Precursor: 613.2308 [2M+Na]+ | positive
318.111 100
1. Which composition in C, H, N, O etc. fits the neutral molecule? C18H17NO3
2. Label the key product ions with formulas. 318.111 C18H17NNaO3+
3. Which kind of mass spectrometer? Bruker timsTOF Pro 2
4. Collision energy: 20 eV
5. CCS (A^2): 256.6
